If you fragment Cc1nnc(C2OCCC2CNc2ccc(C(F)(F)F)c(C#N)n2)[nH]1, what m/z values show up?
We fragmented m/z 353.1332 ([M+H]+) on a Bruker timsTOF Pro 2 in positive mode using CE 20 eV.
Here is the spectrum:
136.087	19	C7H10N3+
154.098	100	C7H12N3O+
166.098	20	C8H12N3O+
200.043	6	C8H5F3N3+
333.127	5	C15H15F2N6O+
353.134	81	C15H16F3N6O+
CCS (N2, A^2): 175.1
